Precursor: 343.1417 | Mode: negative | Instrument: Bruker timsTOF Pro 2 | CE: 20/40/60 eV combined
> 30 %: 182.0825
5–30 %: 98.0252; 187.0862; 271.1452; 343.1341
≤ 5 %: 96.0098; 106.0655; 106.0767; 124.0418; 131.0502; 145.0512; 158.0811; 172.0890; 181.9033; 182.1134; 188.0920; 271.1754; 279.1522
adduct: [M-H]-
formula: C17H20N4O4
fragments: 158.0811 C7H12NO3-; 98.0252 C4H4NO2-; 96.0098 C4H2NO2-
smiles: Cc1cccc(-n2cc(C(=O)N(CC(=O)O)C3CCOCC3)nn2)c1
